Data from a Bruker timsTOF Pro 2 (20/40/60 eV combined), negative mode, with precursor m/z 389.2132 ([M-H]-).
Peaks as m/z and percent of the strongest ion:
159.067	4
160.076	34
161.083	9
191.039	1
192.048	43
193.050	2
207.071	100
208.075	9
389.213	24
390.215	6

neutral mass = 390.2202
formula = C19H30N6OS
smiles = CSc1nc2nc(C)c(CC(=O)NCCCN3CCCCC3C)c(C)n2n1
